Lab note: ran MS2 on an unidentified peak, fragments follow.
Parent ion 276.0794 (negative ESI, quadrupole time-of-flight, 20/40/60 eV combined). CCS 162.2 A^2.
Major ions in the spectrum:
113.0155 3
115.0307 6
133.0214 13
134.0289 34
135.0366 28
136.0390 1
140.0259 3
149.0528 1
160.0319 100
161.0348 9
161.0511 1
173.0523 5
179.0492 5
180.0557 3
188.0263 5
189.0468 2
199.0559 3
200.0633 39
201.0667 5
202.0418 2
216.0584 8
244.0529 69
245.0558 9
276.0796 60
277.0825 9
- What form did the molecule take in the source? [M-H]-
- Monoisotopic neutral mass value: 277.0863
- Identify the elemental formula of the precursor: C13H11FN3O3-
- List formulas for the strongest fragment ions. 244.0529 C12H7FN3O2-; 200.0633 C11H7FN3-; 160.0319 C8H3FN3-
- Assignment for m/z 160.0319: C8H3FN3-
- Which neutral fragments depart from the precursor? CH4O (methanol) to 244.0529
- Elemental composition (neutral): C13H12FN3O3
- RDBE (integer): 9
- Which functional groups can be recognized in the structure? ester; amide; methoxy; benzene ring; imidazole; aryl fluoride
- Write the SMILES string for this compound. COC(=O)C1(NC(=O)c2cc(F)cc3[nH]cnc23)CC1
